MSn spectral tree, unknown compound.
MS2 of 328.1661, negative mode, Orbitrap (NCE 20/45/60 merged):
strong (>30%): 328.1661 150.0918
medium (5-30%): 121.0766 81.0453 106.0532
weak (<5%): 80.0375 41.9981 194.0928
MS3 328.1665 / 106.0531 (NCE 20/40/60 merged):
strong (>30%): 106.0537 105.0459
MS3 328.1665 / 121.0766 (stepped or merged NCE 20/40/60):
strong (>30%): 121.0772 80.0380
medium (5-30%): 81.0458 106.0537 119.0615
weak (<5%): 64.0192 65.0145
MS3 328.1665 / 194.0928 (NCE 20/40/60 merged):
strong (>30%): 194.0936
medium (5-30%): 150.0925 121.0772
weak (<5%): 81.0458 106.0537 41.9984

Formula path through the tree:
C18H22N3O3-, minus C12H16NO3 gives C6H6N2-
C18H22N3O3-, minus C11H13NO3 gives C7H9N2-
C18H22N3O3-, minus C9H10O gives C9H12N3O2-
ADDUCT: [M-H]-
FORMULA: C18H23N3O3
SMILES: Cn1cncc1C1CN(C(=O)C2CC3C=CC2CC3)CC1C(=O)O
